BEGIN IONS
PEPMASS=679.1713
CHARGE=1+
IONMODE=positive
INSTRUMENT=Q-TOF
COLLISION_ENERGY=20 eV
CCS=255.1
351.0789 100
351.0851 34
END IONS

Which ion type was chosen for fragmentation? [2M+Na]+. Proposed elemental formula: C14H20N2O3S2. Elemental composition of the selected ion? C28H40N4NaO6S4+.
